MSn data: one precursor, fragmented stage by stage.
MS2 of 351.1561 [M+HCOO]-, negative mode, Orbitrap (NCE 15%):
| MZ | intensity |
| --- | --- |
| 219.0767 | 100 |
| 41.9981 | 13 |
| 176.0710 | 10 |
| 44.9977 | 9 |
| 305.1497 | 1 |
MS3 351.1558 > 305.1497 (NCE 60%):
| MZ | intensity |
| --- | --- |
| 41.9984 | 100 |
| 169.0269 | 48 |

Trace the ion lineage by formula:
C17H23N2O6- -(CH2O2)-> C16H21N2O4-
FORMULA: C16H22N2O4
SMILES: NC(=O)C(O)C(Cc1ccccc1)NC(=O)OC1CCCC1
